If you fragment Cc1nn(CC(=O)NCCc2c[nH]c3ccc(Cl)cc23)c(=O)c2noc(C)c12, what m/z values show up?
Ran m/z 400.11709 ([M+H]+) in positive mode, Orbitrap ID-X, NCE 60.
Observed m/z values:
'56.01283','14'[C2H2NO+]  '93.04441','5'  '143.07274','16'[C10H9N+]  '178.04244','15'[C10H9ClN+]  '178.06099','100'[C8H8N3O2+]
